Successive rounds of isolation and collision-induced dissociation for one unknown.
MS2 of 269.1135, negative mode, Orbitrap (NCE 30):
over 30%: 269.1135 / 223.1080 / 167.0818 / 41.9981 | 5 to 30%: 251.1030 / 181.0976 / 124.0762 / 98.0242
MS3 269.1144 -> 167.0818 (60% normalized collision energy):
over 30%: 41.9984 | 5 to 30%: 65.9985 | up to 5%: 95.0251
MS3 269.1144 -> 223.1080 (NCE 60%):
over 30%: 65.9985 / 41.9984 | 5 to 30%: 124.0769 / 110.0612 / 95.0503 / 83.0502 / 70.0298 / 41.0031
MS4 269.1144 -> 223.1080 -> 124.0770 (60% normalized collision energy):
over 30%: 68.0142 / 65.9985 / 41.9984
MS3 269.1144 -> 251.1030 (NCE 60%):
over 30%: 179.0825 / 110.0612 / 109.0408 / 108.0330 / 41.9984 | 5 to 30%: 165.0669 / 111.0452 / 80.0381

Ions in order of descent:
C12H17N2O5- -(C4H6O3)-> C8H11N2O2-
C12H17N2O5- -(CH2O2)-> C11H15N2O3- -(C4H5NO2)-> C7H10NO-
C12H17N2O5- -(H2O)-> C12H15N2O4-
Q: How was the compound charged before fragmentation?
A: [M-H]-
Q: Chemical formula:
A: C12H18N2O5
Q: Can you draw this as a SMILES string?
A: Cc1noc(C(C)C)c1C(=O)NCC(C)(O)C(=O)O
Q: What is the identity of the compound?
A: 2-hydroxy-2-methyl-3-{[3-methyl-5-(propan-2-yl)-1,2-oxazol-4-yl]formamido}propanoic acid
